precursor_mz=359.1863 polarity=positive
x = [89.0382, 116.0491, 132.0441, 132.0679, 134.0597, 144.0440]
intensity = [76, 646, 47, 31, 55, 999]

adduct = [M+H]+
candidate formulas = C22H22N4O (-0.9 ppm), C12H28F2N6S2 (+1.5 ppm), C11H27FN6O4S (-2.3 ppm), C13H31ClN4O3S (-4.2 ppm); 30 CHNOPSFCl formulas within 5 ppm
formula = C22H22N4O
precursor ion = C22H23N4O+
fragments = 144.0440 C9H6NO+, 134.0597 C8H8NO+, 132.0679 C8H8N2+, 132.0441 C8H6NO+, 116.0491 C8H6N+, 89.0382 C7H5+
smiles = Cc1cc(C#N)ccc1C(=O)N1CCC(Cc2nc3ccccc3[nH]2)CC1
instrument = Orbitrap ID-X
collision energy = NCE 60%
